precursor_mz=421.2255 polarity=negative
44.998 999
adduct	[M+HCOO]-
candidate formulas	C20H29FN4O2 (-0.4 ppm), C22H33ClN2O (-2.2 ppm), C15H29F5N4O (+3.0 ppm), C23H36S2 (+3.9 ppm); 20 CHNOPSFCl formulas within 5 ppm
formula	C20H29FN4O2
precursor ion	C21H30FN4O4-
smiles	O=C(NCCN1CCCCC1)NC1CCN(C(=O)c2ccccc2F)CC1
instrument	Orbitrap ID-X
collision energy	NCE 60
